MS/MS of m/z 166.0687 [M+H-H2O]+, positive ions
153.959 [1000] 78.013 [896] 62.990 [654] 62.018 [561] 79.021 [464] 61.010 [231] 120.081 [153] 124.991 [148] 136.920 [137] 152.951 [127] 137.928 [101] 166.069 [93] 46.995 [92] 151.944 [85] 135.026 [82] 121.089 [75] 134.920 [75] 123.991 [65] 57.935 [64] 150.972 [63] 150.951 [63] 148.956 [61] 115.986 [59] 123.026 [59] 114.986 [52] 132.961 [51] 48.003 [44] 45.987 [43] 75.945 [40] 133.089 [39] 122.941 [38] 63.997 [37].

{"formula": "C9H13NOS", "precursor_ion": "C9H12NS+", "fragments": "135.026 C8H7S+, 123.026 C7H7S+", "neutral_losses": "CH5N (methylamine) to 135.026", "name": "Ulotaront", "smiles": "CNCC1OCCc2ccsc21", "instrument": "Orbitrap ID-X", "collision_energy": "NCE 30%"}
